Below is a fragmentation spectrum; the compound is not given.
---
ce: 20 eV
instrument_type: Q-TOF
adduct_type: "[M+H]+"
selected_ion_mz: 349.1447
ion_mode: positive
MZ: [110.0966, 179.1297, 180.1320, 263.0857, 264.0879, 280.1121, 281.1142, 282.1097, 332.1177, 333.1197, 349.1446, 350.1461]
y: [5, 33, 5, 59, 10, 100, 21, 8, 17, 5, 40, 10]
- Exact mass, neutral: 348.1368
- Precursor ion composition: C15H21N6O2S+
- Assign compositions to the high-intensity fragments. 332.1177 C15H18N5O2S+, 280.1121 C13H18N3O2S+, 263.0857 C13H15N2O2S+, 179.1297 C9H15N4+, 110.0966 C7H12N+
- Looking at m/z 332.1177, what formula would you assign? C15H18N5O2S+
- Based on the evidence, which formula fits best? C15H20N6O2S
- Double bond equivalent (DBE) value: 9
- Putative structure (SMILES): C(N)(=O)c1ccsc1NC(=O)C(C)N1CCCC1Cn1cncn1
